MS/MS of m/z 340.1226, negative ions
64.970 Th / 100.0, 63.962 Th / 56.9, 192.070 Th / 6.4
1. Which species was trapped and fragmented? [M-H]-
2. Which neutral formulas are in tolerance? C16H23NO5S (+0.5 ppm), C18H20N3O2P (+1.7 ppm), C9H18ClF2N9O (+2.3 ppm); 27 CHNOPSFCl formulas within 5 ppm
3. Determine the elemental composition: C16H23NO5S
4. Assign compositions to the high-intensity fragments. 192.070 C7H14NO3S-; 64.970 HO2S-; 63.962 O2S-
5. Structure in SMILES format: Cc1cc(C(=O)O)cc(S(=O)(=O)N(C)CC2CCCOC2)c1C
6. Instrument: Orbitrap ID-X
7. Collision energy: 60% (normalized)
